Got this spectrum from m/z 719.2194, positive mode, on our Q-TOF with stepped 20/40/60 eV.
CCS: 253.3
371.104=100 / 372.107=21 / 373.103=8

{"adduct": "[2M+Na]+", "formula": "C17H20N2O4S", "precursor_ion": "C34H40N4NaO8S2+", "rdbe": "9"}
